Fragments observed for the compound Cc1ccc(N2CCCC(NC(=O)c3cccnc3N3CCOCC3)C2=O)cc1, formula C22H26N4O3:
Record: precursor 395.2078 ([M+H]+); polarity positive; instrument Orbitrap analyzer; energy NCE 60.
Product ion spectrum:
over 30%: 145.0759 [C9H9N2+]	161.0709 [C9H9N2O+]. 5 to 30%: 110.0598 [C6H8NO+]	133.0758 [C8H9N2+]. up to 5%: 106.0285 [C6H4NO+]	118.0650 [C8H8N+]	147.0553 [C8H7N2O+]	191.0816 [C10H11N2O2+].
